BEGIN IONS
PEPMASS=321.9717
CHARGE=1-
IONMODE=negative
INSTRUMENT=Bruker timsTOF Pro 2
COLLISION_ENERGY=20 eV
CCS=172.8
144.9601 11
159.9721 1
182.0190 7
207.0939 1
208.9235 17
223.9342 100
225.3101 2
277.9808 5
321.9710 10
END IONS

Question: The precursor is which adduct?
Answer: [M-H]-
Question: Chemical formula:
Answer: C11H11Cl2NO4S
Question: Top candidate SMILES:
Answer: C1C(NS(=O)(=O)c2ccc(Cl)cc2Cl)CC1C(=O)O
Question: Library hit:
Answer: 3-(2,4-dichlorobenzenesulfonamido)cyclobutane-1-carboxylic acid
